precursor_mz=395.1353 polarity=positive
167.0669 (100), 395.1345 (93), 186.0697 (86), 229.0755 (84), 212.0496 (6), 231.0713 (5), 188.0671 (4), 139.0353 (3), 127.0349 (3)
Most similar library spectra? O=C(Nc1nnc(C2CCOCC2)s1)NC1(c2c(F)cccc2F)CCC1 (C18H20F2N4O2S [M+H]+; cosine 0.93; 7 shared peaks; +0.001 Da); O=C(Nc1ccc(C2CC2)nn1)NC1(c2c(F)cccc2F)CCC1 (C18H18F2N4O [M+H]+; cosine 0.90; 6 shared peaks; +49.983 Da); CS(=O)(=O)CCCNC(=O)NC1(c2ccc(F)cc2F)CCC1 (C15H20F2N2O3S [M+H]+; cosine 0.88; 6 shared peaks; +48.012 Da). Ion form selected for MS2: [M+H]+. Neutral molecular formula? C18H20F2N4O2S. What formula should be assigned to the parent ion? C18H21F2N4O2S+. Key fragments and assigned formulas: 229.0755 C8H13N4O2S+; 186.0697 C7H12N3OS+; 167.0669 C10H9F2+; 139.0353 C8H5F2+. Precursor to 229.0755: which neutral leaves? C10H8F2. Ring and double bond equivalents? 10. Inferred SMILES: s1c(NC(=O)NC2(c3ccc(F)cc3F)CCC2)nnc1C1CCOCC1. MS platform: Bruker timsTOF Pro 2. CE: 20 eV. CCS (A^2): 194.5.
